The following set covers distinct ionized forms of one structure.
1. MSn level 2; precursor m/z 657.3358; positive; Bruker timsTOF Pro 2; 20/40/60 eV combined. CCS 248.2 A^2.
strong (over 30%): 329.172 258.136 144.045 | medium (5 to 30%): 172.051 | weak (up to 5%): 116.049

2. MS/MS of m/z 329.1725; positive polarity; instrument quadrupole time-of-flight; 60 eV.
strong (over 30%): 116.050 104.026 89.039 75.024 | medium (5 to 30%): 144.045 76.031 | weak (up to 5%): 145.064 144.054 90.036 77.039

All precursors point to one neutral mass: 328.1643 from 657.3358 as [2M+H]+, 328.1652 from 329.1725 as [M+H]+.
formula	C16H20N6O2
fragments	from the [2M+H]+ precursor, 329.172 C16H21N6O2+, 258.136 C13H16N5O+, 172.051 C9H6N3O+, 144.045 C9H6NO+, 116.049 C8H6N+
smiles	c1cc(-n2ccnn2)ccc1C(=O)N1CCN(C(=O)NCC)CC1
